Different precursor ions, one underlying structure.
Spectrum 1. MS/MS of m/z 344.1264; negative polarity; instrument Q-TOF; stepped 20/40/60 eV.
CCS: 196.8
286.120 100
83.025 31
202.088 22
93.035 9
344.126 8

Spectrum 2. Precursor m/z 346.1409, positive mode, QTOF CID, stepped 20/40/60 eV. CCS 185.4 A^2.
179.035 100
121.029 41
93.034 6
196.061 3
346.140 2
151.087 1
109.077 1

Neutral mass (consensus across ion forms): 345.1337 from 344.1264 as [M-H]-; 345.1336 from 346.1409 as [M+H]+
Question: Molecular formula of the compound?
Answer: C17H19N3O5
Question: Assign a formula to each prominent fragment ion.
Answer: from the [M+H]+ precursor, 196.061 C9H10NO4+, 179.035 C9H7O4+, 121.029 C7H5O2+, 93.034 C6H5O+
Question: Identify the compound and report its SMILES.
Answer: c1(C(=O)NC2(c3noc(C)n3)CCCC2)ccc(OCC(=O)O)cc1
Question: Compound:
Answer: 2-(4-{[1-(5-methyl-1,2,4-oxadiazol-3-yl)cyclopentyl]carbamoyl}phenoxy)acetic acid
